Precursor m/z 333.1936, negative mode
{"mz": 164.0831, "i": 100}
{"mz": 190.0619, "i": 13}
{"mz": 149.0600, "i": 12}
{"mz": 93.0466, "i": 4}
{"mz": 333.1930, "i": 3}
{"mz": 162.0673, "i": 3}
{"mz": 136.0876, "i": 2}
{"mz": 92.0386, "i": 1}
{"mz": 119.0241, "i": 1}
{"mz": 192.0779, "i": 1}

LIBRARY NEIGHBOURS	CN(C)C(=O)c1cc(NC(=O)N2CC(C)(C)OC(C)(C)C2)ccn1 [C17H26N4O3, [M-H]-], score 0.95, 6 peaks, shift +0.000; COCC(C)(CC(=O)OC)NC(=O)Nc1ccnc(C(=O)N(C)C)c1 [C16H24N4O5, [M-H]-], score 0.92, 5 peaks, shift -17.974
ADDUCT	[M-H]-
NEUTRAL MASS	334.2005
CANDIDATE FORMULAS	C17H26N4O3 (+1.2 ppm), C12H26F4N4O2 (+5.0 ppm), C17H31FO3S (+9.2 ppm); 20 CHNOPSFCl formulas within 10 ppm
FORMULA	C17H26N4O3
SMILES	CC(C)CC1COCCN1C(=O)Nc1ccnc(C(=O)N(C)C)c1
INSTRUMENT	Bruker timsTOF Pro 2
COLLISION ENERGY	40 eV
CCS	190.2
